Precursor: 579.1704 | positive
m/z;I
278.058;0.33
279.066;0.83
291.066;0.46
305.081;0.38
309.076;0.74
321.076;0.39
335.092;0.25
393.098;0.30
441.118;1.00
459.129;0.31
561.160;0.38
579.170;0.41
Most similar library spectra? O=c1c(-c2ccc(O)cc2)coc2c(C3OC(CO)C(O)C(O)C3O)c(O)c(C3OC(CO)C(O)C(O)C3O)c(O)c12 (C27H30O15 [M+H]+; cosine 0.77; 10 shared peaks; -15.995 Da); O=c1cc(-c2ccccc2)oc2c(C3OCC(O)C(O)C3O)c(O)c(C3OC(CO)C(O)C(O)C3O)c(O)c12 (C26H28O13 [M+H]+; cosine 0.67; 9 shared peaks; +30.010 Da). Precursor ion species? [M+H]+. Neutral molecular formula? C27H30O14. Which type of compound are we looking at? Flavonoid glycosides. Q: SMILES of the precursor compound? c1(=O)cc(-c2ccccc2)oc2c(C3OC(CO)C(O)C(O)C3O)c(O)c(C3OC(CO)C(O)C(O)C3O)c(O)c12. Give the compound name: chrisin-6,8-C-glycoside. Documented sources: Passiflora quadrangularis, Lychnophora ericoides. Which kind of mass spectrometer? Orbitrap ID-X, MSn scans merged into one pseudo-MS2. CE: merged NCE 15/20/40/60.
